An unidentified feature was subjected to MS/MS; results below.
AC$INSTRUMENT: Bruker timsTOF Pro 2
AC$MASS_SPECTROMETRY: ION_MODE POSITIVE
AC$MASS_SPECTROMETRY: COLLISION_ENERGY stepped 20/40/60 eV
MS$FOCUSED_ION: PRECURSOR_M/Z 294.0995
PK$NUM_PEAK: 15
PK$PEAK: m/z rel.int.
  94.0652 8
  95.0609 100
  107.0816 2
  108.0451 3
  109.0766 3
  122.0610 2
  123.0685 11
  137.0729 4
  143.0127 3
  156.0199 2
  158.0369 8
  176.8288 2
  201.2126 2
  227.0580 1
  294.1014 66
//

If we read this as [M+H]+, the neutral should be 294.0995 - 1.0073 = 293.0922 Da.
Of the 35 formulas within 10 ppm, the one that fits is C14H16ClN3O2 (-3.0 ppm, RDBE 8).
Product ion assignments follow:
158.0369 C7H9ClNO+, loss of C7H8N2O
108.0451 C6H6NO+, loss of C8H11ClN2O
95.0609 C5H7N2+, loss of C9H10ClNO2
94.0652 C6H8N+, loss of C8H9ClN2O2
Pieces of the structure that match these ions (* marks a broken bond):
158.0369 *Nc1ccc(Cl)c(OC)c1
95.0609 *Cc1cnn(C)c1
Verdict: C(=O)(CCc1cnn(C)c1)Nc1ccc(Cl)c(OC)c1 (formula C14H16ClN3O2).
